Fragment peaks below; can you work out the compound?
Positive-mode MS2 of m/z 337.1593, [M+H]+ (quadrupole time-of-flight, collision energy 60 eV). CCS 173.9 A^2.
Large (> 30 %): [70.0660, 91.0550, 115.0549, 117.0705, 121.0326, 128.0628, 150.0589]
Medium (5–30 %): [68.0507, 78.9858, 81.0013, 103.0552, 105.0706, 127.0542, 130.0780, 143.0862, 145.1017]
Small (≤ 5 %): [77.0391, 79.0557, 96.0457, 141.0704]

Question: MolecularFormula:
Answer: C17H24N2O3S
Question: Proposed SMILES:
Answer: CC1(CNC(=O)N2CCC(S(C)(=O)=O)C2)Cc2ccccc2C1
